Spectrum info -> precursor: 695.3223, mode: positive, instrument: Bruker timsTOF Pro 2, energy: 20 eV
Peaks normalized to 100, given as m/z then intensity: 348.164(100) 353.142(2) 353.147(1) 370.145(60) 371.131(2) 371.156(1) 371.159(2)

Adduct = [2M+H]+
Formula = C14H20F3N5O2
